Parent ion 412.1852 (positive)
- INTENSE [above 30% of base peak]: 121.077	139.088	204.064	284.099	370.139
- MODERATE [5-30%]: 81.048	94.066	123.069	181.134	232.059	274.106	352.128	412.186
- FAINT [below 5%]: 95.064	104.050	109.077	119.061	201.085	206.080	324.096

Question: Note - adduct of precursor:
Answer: [M+H]+
Question: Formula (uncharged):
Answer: C20H24F3N3O3
Question: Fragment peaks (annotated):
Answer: 370.139 C17H19F3N3O3+; 352.128 C17H17F3N3O2+; 274.106 C13H15F3NO2+; 232.059 C10H9F3NO2+; 204.064 C9H9F3NO+
Question: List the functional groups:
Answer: amide, benzene ring, pyrazole, trifluoromethyl
Question: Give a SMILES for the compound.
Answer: Cc1cc(NC(=O)C2CCOC2c2cnn(C(C)C)c2)ccc1OCC(F)(F)F
Question: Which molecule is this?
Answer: (2S,3S)-N-[3-methyl-4-(2,2,2-trifluoroethoxy)phenyl]-2-[1-(propan-2-yl)-1H-pyrazol-4-yl]oxolane-3-carboxamide
Question: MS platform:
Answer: Bruker timsTOF Pro 2
Question: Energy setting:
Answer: 40 eV
Question: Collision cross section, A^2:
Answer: 209.1
